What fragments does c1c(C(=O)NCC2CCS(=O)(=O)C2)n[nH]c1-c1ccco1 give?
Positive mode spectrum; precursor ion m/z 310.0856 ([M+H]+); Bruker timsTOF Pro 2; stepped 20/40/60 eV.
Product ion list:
- 77.039 10
- 78.034 3 C5H4N+
- 105.034 13
- 105.045 3 C6H5N2+
- 106.029 14
- 133.034 17
- 161.035 100 C8H5N2O2+
- 292.076 3 C13H14N3O3S+
- 310.086 31 C13H16N3O4S+
